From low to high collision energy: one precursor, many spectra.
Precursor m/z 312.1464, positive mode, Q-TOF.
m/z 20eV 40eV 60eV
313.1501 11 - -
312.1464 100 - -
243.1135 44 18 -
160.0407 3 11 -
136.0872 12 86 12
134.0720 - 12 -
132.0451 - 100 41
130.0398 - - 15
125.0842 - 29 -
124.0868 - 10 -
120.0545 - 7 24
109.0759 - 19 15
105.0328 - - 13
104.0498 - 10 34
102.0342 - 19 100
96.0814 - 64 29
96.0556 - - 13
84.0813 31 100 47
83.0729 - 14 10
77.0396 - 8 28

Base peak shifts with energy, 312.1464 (C16H18N5O2+) first, then 102.0342 (C7H4N+) at the top of the ramp.
Ionized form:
[M+H]+
MolecularFormula:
C16H17N5O2
SMILES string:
n1c[nH]nc1C1CCCCN1C(=O)COc1ccccc1C#N
